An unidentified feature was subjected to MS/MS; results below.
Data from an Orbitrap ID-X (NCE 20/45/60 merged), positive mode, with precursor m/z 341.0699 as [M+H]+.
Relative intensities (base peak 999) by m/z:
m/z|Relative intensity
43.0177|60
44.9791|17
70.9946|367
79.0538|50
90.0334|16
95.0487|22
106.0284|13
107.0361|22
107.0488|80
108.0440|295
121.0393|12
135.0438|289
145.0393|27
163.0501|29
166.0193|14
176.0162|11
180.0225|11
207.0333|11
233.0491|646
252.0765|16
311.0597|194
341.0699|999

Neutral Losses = CH2O (formaldehyde) to 311.0597
Formula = C16H12N4O3S
Smiles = n1nc2sc(C3COc4ccccc4O3)nn2c1-c1ccoc1C
Name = 6-(2,3-dihydro-1,4-benzodioxin-2-yl)-3-(2-methyl-3-furyl)[1,2,4]triazolo[3,4-b][1,3,4]thiadiazole
